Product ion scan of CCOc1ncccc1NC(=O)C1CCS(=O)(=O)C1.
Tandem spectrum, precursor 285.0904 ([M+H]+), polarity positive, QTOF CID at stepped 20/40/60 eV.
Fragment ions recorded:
- Small peaks [up to 5%]: 85.0111 110.0480 134.0480 147.0119 173.0719
- Mid-size peaks [5 to 30%]: 93.0450 129.0009 239.0494 257.0602 285.0913
- Big peaks [over 30%]: 111.0558
Collision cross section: 162.4
